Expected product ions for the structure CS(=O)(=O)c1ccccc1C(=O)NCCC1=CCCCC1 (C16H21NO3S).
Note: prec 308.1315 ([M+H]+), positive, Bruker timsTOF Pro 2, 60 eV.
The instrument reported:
183.012 100 C8H7O3S+
104.026 41 C7H4O+
151.993 33 C7H4O2S+
81.033 29 C5H5O+
80.026 19 C5H4O+
67.054 18 C5H7+
92.026 18 C6H4O+
109.029 17
91.054 16 C7H7+
76.031 15 C6H4+
120.021 12
121.029 11
110.036 9
97.011 7 C5H5S+
77.038 7 C6H5+
109.010 7 C6H5S+
